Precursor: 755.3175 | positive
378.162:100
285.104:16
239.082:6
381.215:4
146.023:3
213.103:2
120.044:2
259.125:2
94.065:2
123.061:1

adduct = [2M+H]+
formula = C22H20FN3O2
groups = amide, urea, benzene ring, aryl fluoride
smiles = O=C(Nc1ccccc1)Nc1ccc(C(=O)NCCc2ccccc2F)cc1
instrument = Bruker timsTOF Pro 2
collision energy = 20/40/60 eV combined
ccs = 277.0
